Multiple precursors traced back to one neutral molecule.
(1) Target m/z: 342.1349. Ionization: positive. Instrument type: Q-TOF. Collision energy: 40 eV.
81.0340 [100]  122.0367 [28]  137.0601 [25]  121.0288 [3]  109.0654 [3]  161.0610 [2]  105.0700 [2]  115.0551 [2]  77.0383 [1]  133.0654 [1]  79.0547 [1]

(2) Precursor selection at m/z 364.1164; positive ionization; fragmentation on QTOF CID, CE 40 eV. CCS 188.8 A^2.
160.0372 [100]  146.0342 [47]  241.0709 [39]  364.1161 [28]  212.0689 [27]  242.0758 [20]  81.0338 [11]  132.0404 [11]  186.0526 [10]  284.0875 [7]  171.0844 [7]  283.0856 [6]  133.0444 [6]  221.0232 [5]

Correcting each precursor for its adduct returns 341.1276 from 342.1349 as [M+H]+, 341.1272 from 364.1164 as [M+Na]+.
1. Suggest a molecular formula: C19H19NO5
2. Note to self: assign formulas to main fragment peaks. from the [M+Na]+ precursor, 241.0709 C12H12NNaO3+; 212.0689 C11H11NNaO2+; 160.0372 C7H7NNaO2+; 146.0342 C7H7NaO2+; 81.0338 C5H5O+
3. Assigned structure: c1ccoc1CN(Cc1ccco1)C(=O)COc1ccccc1OC
